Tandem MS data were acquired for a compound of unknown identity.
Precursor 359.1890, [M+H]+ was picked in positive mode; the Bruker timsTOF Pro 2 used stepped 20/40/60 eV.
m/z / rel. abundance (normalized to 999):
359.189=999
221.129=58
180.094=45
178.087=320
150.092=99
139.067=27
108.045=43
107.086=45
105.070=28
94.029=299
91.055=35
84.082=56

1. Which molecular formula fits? C19H23FN4O2
2. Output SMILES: CC(C)Cc1cc(C(=O)N2CCN(c3ccc(F)cn3)CC2)cc(O)n1
3. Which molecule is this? 4-[4-(5-fluoropyridin-2-yl)piperazine-1-carbonyl]-6-(2-methylpropyl)pyridin-2-ol
